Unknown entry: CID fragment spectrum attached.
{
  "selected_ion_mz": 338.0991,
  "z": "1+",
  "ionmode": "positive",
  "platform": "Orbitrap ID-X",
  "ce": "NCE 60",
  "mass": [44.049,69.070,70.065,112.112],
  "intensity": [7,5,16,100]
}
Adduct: [M+H]+
Best-matching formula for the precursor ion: C15H20N3O2S2+
Propose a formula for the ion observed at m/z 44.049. C2H6N+
Identify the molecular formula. C15H19N3O2S2
Hydrogen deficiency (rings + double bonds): 8
SMILES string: CC1CCN(Cc2nnc(SCC(=O)c3cccs3)o2)CC1
